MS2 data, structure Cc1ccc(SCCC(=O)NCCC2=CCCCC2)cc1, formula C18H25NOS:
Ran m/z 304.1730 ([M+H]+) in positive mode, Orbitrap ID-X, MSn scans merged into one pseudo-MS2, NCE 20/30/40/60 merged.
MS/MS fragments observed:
179.053 999
137.042 761
123.026 584
44.979 520
67.054 506
151.058 472
304.174 339
196.079 335
